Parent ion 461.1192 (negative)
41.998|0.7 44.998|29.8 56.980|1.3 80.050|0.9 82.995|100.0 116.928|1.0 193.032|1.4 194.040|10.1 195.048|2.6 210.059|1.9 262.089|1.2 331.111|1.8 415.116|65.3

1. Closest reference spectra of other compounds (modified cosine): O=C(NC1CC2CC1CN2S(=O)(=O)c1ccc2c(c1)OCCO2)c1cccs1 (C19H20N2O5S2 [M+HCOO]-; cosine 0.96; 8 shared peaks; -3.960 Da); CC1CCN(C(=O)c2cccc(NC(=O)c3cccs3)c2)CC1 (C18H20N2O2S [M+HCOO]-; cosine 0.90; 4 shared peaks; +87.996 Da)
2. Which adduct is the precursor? [M+HCOO]-
3. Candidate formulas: C17H25F4O3PS (+2.8 ppm), C23H23Cl2FN2 (-3.0 ppm), C21H24N2O3S2 (-4.4 ppm); 106 CHNOPSFCl formulas within 5 ppm
4. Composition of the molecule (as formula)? C21H24N2O3S2
5. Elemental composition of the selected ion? C22H25N2O5S2-
6. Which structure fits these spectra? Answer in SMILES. O=C(NC1CC2CC1CN2S(=O)(=O)c1ccc2c(c1)CCCC2)c1cccs1
7. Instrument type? Orbitrap ID-X
8. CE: stepped or merged NCE 15/20/60
